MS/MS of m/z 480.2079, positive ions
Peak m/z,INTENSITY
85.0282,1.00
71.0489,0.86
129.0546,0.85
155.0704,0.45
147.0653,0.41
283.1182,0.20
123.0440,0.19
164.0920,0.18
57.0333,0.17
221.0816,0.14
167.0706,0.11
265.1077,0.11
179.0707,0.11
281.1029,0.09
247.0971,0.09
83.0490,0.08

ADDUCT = [M+NH4]+
FORMULA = C20H30O12
PRECURSOR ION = C20H34NO12+
FRAGMENTS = 129.0546 C6H9O3+, 85.0282 C4H5O2+, 71.0489 C4H7O+
GROUPS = alcohol, methoxy, glycoside, benzene ring
SMILES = COc1ccc(OC2OC(COC3OC(C)C(O)C(O)C3O)C(O)C(O)C2O)cc1OC
INSTRUMENT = Orbitrap ID-X
COLLISION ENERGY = NCE 20/30/60 merged
